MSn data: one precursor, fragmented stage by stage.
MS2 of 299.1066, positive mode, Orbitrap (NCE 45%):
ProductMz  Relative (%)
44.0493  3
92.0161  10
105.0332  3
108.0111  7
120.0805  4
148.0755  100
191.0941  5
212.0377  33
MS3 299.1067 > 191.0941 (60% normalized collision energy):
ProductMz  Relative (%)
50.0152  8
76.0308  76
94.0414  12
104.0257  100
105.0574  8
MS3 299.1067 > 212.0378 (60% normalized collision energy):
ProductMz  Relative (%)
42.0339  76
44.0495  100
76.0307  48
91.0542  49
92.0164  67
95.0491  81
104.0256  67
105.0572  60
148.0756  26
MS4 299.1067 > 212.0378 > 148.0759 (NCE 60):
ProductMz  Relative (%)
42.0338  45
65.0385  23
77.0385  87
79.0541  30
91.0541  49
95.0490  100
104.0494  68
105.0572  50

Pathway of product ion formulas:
C13H19N2O4S+ -(C2H6NO2S)-> C11H13NO2+
C13H19N2O4S+ -(C4H9NO)-> C9H10NO3S+ -(O2S)-> C9H10NO+
1. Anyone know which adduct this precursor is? [M+H]+
2. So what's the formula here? C13H18N2O4S
3. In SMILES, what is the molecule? C1C(CO)CN1C(=O)c1ccc(S(=O)(=O)N(C)C)cc1
